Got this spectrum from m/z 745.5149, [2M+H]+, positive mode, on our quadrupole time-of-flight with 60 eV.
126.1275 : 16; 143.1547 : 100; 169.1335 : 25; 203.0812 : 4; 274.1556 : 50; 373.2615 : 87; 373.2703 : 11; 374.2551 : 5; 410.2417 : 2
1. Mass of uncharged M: 372.2525
2. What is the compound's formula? C21H32N4O2
3. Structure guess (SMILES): CC1CCN(CCNC(=O)NCc2cccc(C(=O)N3CCCC3)c2)CC1
4. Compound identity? 3-[2-(4-methylpiperidin-1-yl)ethyl]-1-{[3-(pyrrolidine-1-carbonyl)phenyl]methyl}urea
